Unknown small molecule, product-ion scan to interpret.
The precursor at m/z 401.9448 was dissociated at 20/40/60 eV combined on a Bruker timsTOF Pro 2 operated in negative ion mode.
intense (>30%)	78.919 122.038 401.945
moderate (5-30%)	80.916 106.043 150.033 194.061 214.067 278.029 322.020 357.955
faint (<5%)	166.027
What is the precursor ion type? [M-H]-
Neutral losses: BrH (hydrogen bromide) to 322.020
Formula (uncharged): C14H11BrFNO5S
Which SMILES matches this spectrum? Cc1cc(C(=O)O)c(O)c(S(=O)(=O)Nc2ccc(F)cc2Br)c1
Identify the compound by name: 3-[(2-bromo-4-fluorophenyl)sulfamoyl]-2-hydroxy-5-methylbenzoic acid
